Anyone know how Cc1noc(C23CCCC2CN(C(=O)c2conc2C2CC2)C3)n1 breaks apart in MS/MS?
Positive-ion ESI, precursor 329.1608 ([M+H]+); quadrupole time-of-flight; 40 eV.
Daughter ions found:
m_z = 68.014 y = 20 assignment = C3H2NO+ / m_z = 80.050 y = 7 assignment = C5H6N+ / m_z = 93.071 y = 3 assignment = C7H9+ / m_z = 96.009 y = 5 assignment = C4H2NO2+ / m_z = 108.045 y = 100 assignment = C6H6NO+ / m_z = 110.097 y = 23 assignment = C7H12N+ / m_z = 136.040 y = 34 assignment = C7H6NO2+ / m_z = 151.086 y = 3 assignment = C8H11N2O+ / m_z = 163.087 y = 3 assignment = C9H11N2O+ / m_z = 165.102 y = 10 assignment = C9H13N2O+ / m_z = 194.130 y = 59 assignment = C10H16N3O+
